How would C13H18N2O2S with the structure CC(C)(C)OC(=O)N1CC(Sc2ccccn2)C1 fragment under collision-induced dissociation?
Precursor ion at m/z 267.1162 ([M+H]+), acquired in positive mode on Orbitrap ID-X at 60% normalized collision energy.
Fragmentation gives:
strong (>30%): 150.0371 [C8H8NS+] 112.0214 [C5H6NS+] 167.0637 [C8H11N2S+] 56.0495 [C3H6N+]
medium (5-30%): 138.0371 [C7H8NS+] 193.0430 [C9H9N2OS+] 211.0536 [C9H11N2O2S+] 96.0443 [C5H6NO+] 117.0572
weak (<5%): 136.0216 [C7H6NS+] 100.0392 [C4H6NO2+] 82.0286 [C4H4NO+] 111.0136 [C5H5NS+] 74.0236 [C2H4NO2+] 106.0651 [C7H8N+]
